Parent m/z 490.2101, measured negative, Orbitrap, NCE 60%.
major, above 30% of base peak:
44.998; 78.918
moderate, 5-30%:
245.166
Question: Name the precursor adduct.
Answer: [M+HCOO]-
Question: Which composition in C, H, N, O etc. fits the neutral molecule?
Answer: C25H27N5O3
Question: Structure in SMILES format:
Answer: CCOc1ccc(CC(=O)NCCn2ncc3c(=O)n(Cc4ccccc4C)cnc32)cc1
